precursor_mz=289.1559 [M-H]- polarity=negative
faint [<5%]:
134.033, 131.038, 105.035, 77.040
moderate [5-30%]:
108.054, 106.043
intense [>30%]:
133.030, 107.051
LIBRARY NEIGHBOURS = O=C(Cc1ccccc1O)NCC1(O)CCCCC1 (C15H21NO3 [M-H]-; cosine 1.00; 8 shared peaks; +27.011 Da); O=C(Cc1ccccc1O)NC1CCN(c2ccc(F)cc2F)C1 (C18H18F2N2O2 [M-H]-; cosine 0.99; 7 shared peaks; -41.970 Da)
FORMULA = C16H22N2O3
RDBE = 7
SMILES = CC(CCN1CCCC1=O)NC(=O)Cc1ccccc1O
INSTRUMENT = Bruker timsTOF Pro 2
COLLISION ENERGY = 40 eV
CCS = 167.5
